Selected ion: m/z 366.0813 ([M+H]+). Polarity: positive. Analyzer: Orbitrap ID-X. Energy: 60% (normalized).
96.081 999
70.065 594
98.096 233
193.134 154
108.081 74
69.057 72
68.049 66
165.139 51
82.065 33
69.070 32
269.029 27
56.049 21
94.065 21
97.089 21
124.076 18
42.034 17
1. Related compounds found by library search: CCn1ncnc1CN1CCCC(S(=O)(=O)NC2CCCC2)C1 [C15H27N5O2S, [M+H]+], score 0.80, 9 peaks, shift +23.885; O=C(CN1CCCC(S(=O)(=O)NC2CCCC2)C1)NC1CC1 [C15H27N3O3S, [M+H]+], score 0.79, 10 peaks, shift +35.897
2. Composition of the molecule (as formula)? C16H20BrN3O2
3. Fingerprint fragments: 70.065 = pyrrolinium (proline/pyrrolidine immonium)
4. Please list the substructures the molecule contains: lactam, tertiary amine, pyridine, pyrrolidine, aryl bromide
5. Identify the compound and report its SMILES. O=C1C(N2CCC(Oc3ccncc3Br)C2)CCN1C1CC1
